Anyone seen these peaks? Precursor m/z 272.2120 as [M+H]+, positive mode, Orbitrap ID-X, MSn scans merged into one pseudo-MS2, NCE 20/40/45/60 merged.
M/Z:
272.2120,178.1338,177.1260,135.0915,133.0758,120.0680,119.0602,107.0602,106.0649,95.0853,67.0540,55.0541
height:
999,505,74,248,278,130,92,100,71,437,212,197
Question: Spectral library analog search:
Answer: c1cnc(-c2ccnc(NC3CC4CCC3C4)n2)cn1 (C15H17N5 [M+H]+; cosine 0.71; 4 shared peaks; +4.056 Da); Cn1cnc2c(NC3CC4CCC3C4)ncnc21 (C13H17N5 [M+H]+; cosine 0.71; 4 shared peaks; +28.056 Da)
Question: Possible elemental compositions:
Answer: C17H25N3 (-0.5 ppm), C7H23F2N9 (+1.0 ppm), C14H26FN3O (-4.7 ppm)
Question: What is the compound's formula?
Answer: C17H25N3
Question: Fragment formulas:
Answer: 178.1338 C10H16N3+; 133.0758 C8H9N2+; 95.0853 C7H11+
Question: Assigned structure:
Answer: Nc1ccc(N2CCN(C3CC4CCC3C4)CC2)cc1
